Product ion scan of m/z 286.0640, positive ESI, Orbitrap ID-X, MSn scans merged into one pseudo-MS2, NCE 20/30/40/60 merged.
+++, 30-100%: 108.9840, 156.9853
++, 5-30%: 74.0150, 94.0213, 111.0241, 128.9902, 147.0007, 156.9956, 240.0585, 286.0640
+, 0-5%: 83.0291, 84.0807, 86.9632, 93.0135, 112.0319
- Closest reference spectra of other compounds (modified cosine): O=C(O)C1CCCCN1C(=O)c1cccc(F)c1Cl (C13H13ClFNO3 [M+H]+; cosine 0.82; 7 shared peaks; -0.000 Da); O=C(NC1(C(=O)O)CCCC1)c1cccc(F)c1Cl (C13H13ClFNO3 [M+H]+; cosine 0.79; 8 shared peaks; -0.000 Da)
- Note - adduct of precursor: [M+H]+
- Formula: C13H13ClFNO3
- What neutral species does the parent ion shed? CH2O2 (formic acid (or H2O + CO)) to 240.0585
- Report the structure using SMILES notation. CC1(C(=O)O)CCN(C(=O)c2ccc(Cl)cc2F)C1
- Putative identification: 1-(4-chloro-2-fluorobenzoyl)-3-methylpyrrolidine-3-carboxylic acid
